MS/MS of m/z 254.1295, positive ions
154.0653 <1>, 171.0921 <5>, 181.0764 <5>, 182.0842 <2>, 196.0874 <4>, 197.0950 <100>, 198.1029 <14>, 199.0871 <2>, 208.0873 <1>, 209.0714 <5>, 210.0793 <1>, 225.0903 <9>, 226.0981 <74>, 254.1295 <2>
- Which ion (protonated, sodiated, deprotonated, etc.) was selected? [M+H]+
- Formula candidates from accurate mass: C7H17ClFN7 (+1.7 ppm), C12H16FN3O2 (-1.7 ppm), C15H15N3O (+2.8 ppm), C13H20NO2P (-3.7 ppm), C14H20ClNO (-4.4 ppm)
- Formula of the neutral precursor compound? C15H15N3O
- Main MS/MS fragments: 226.0981 C13H12N3O+; 225.0903 C13H11N3O+; 209.0714 C13H9N2O+; 198.1029 C12H12N3+; 181.0764 C12H9N2+
- Which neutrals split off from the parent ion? C2H4 (ethylene) to 226.0981
- Identify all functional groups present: aniline nitrogen; benzene ring; pyridine
- Compound: Ethacridine
- SMILES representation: CCOc1ccc2nc3cc(N)ccc3c(N)c2c1
- Which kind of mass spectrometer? Orbitrap ID-X
- Collision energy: 60% (normalized)
